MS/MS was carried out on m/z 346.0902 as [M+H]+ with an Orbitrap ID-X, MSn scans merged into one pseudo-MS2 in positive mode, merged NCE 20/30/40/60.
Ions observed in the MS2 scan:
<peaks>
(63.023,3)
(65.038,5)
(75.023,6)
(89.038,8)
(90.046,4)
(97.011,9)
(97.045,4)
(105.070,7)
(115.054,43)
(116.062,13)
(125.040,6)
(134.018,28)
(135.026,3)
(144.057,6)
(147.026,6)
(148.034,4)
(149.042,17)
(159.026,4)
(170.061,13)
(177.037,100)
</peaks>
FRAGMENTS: 177.037 C10H9OS+, 149.042 C9H9S+, 134.018 C8H6S+
FORMULA: C18H16FNO3S
RDBE: 11
SMILES: O=C(COc1ccccc1F)NCCc1ccc(-c2ccoc2)s1
